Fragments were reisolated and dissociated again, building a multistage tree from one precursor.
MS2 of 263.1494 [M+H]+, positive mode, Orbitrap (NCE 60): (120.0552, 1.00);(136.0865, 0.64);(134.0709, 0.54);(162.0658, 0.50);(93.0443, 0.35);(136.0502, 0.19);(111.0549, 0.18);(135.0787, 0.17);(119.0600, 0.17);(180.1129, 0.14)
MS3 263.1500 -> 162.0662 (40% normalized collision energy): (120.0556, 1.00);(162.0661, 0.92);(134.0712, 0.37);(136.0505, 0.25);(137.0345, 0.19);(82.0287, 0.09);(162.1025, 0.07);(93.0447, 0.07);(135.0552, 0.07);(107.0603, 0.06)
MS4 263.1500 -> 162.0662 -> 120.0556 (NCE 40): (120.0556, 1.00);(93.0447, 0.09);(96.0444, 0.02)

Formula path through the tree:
C13H19N4O2+ -(C5H11NO)-> C8H8N3O+ -(C2H2O)-> C6H6N3+
Question: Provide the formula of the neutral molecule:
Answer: C13H18N4O2
Question: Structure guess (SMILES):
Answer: O=C(Nc1cccnc1N1CCOCC1)NC1CC1
